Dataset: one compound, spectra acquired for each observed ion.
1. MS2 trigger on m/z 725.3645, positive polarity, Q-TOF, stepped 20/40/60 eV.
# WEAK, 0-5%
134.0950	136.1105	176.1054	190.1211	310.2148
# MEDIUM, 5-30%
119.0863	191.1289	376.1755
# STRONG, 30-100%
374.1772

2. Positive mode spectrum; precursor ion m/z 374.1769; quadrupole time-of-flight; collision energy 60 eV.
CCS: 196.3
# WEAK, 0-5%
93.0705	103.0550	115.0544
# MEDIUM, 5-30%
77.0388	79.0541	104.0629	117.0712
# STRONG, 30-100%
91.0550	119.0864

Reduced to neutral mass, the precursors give 351.1876 from 725.3645 as [2M+Na]+; 351.1877 from 374.1769 as [M+Na]+.
formula	C19H29NO3S
fragments	from the [2M+Na]+ precursor, 374.1772 C19H29NNaO3S+, 134.0950 C7H13NNa+, 119.0863 C9H11+
smiles	Cc1ccc(C)c(CS(=O)(=O)C(C)C(=O)NC2CCC(C)CC2)c1
name	2-[(2,5-dimethylphenyl)methanesulfonyl]-N-(4-methylcyclohexyl)propanamide
